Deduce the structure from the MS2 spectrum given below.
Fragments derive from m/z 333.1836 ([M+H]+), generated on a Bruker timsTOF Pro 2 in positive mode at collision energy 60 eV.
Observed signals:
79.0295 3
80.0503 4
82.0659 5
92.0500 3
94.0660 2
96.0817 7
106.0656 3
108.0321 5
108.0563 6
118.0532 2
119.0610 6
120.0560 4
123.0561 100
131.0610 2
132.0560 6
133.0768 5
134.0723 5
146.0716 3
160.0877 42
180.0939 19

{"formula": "C16H21FN6O", "smiles": "CCc1cc(C(=O)N(C)CC2CC(F)CN2c2ccncn2)[nH]n1"}
